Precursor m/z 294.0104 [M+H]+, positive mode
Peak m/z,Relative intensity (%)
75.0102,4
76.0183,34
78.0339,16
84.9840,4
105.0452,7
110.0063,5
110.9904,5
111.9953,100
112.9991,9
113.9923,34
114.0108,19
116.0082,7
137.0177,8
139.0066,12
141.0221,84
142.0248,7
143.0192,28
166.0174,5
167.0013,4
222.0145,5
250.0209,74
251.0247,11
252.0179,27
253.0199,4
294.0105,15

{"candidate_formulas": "C12H8ClN3O2S (+1.9 ppm), C9H12Cl2F3NS (+4.0 ppm), C10H4F5N3S (-5.1 ppm), C15H4FN3OS (-9.5 ppm); 56 CHNOPSFCl formulas within 10 ppm", "formula": "C12H8ClN3O2S", "fragments": "250.0209 C11H9ClN3S+, 166.0174 C7H5ClN3+, 137.0177 C6H5N2S+, 114.0108 C5H5ClN+, 111.9953 C5H3ClN+, 78.0339 C5H4N+, 76.0183 C5H2N+, 75.0102 C5HN+", "smiles": "O=c1oc(-c2cccs2)nn1Cc1ccc(Cl)cn1", "instrument": "Bruker timsTOF Pro 2", "collision_energy": "20/40/60 eV combined", "ccs": "162.4"}
